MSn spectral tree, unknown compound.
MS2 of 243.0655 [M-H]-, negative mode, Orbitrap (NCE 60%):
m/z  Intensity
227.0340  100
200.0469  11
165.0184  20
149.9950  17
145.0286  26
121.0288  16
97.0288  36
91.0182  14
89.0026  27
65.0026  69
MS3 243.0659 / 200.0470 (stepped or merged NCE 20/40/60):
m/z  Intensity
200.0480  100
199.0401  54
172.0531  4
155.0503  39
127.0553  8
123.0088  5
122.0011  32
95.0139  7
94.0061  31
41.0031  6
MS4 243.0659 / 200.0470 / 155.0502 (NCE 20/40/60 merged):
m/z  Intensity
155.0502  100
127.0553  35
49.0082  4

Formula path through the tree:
C14H11O4-, minus C2H3O gives C12H8O3-, minus CHO2 gives C11H7O-
MolecularFormula:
C14H12O4
Assigned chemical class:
Benzene and substituted derivatives
Candidate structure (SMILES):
COc1cc(O)c(C(=O)c2ccccc2)c(O)c1
What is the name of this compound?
Cotoin
